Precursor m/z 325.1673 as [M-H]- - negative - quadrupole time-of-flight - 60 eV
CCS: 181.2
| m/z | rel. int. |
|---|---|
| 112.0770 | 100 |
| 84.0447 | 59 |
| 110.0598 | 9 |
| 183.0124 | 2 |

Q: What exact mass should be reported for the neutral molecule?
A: 326.1743
Q: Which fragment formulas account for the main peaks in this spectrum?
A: 112.0770 C6H10NO-; 110.0598 C6H8NO-; 84.0447 C4H6NO-
Q: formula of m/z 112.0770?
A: C6H10NO-
Q: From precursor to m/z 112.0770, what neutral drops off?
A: C12H11N3O
Q: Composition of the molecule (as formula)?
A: C18H22N4O2
Q: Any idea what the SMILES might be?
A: C1CCC1(C(=O)NC)C(=O)N(C)Cc1nc(-c2ccccc2)c[nH]1
